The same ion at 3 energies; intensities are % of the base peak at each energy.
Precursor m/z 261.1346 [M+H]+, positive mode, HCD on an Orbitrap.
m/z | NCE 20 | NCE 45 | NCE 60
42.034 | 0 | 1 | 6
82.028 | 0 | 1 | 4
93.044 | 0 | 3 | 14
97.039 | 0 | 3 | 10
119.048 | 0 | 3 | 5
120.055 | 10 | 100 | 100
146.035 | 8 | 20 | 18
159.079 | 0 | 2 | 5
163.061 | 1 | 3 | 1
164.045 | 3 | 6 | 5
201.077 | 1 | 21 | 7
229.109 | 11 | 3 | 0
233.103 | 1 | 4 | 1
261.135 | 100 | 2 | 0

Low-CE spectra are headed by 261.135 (C13H17N4O2+); high-CE spectra are headed by 120.055 (C6H6N3+).
Fragments	229.109 C12H13N4O+, 201.077 C10H9N4O+, 146.035 C7H4N3O+, 120.055 C6H6N3+
Formula	C13H16N4O2
Smiles	COC1(CNC(=O)c2cnc3cccnn23)CCC1
